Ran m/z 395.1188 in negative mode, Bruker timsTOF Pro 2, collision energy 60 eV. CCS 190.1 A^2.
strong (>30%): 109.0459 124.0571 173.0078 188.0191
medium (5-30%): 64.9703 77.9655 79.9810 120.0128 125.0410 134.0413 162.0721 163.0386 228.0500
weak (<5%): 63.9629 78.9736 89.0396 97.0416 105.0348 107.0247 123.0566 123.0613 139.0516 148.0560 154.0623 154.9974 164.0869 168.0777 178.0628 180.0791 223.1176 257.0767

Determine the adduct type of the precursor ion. [M-H]-. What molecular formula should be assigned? C17H21FN4O4S. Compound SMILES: Cc1ccc(F)cc1S(=O)(=O)NC1CCN(c2cc(=O)n(C)c(=O)n2C)C1.
